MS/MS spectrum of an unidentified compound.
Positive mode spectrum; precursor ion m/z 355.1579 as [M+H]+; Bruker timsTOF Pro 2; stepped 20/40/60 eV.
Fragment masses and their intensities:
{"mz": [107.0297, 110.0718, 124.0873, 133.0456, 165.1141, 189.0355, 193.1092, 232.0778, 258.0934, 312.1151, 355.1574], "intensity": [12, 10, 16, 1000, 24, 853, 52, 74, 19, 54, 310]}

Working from [M+H]+: M = 355.1579 - 1.0073 = 354.1506 Da.
Accurate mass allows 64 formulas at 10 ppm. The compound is C19H19FN4O2 (+4.0 ppm, 12 rings plus double bonds).
Candidate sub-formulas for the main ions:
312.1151 C17H15FN3O2+, loss of C2H5N
232.0778 C13H11FNO2+, loss of C6H9N3
189.0355 C11H6FO2+, loss of C8H14N4
133.0456 C9H6F+, loss of C10H14N4O2
These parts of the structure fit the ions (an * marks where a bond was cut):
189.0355 *C(=O)c1ccc(-c2ccc(F)cc2)o1
Assigned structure Cn1cc(N2CCN(C(=O)c3ccc(-c4ccc(F)cc4)o3)CC2)cn1; molecular formula C19H19FN4O2.
